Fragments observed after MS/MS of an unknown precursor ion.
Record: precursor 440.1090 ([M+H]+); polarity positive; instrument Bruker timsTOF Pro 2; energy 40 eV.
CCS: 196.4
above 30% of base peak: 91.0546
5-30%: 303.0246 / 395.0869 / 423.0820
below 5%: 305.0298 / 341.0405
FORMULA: C21H22BrN5O
SMILES: NC(=O)C1CCN(c2nnc(-c3cccc(Br)c3)n2Cc2ccccc2)CC1
